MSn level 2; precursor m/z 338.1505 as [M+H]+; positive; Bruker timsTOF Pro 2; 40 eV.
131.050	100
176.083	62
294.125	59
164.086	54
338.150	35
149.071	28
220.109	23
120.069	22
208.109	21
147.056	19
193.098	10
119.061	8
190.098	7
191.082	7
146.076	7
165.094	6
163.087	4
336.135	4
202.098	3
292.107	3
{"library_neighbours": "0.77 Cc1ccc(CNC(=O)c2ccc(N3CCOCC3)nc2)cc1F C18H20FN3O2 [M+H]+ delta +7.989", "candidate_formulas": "C19H19N3O3 (+1.7 ppm), C13H21F2N3O5 (-5.1 ppm), C9H20ClF4N7 (+8.1 ppm), C17H18F3N3O (+9.0 ppm); 48 CHNOPSFCl formulas within 10 ppm", "formula": "C19H19N3O3", "fragments": "294.125 C17H16N3O2+; 176.083 C9H10N3O+; 131.050 C9H7O+", "smiles": "O=C(NCc1cc2ccccc2o1)c1ccc(N2CCOCC2)nc1", "name": "N-[(1-benzofuran-2-yl)methyl]-6-(morpholin-4-yl)pyridine-3-carboxamide"}
